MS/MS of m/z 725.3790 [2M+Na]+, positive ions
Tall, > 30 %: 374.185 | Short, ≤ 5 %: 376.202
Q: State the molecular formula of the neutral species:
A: C21H25N3O2
Q: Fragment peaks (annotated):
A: 374.185 C21H25N3NaO2+
Q: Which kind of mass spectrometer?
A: Bruker timsTOF Pro 2
Q: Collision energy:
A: 20 eV
Q: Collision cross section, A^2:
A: 269.8
